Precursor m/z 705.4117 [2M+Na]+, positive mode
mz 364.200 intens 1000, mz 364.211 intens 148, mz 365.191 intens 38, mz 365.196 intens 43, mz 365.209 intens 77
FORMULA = C20H27N3O2
PRECURSOR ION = C40H54N6NaO4+
FRAGMENTS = 364.200 C20H27N3NaO2+
INSTRUMENT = Bruker timsTOF Pro 2
COLLISION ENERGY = 60 eV
CCS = 275.8
